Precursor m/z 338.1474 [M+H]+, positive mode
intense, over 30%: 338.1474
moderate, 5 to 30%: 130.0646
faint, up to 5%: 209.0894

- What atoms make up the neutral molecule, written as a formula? C17H18F3N3O
- Formula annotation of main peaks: 130.0646 C9H8N+
- Candidate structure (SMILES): CC1CN(C(=O)c2ccnc3ccccc23)CCN1CC(F)(F)F
- Which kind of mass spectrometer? Orbitrap ID-X
- Energy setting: NCE 20
